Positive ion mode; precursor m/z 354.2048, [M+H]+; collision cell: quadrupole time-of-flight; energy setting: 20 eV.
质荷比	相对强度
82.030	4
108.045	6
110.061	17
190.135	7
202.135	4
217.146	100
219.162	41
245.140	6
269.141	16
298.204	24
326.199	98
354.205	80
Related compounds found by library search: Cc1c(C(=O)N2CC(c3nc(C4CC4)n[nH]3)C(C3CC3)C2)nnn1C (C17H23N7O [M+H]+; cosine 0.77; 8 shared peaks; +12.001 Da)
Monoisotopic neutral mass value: 353.1964
What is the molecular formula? C18H23N7O
Fragment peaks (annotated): 245.140 C13H17N4O+; 219.162 C12H19N4+; 217.146 C12H17N4+; 190.135 C11H16N3+; 110.061 C6H8NO+
Structure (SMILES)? C1CC1n1cc(C(=O)N2CC(c3nc(C4CC4)n[nH]3)C(C3CC3)C2)nn1
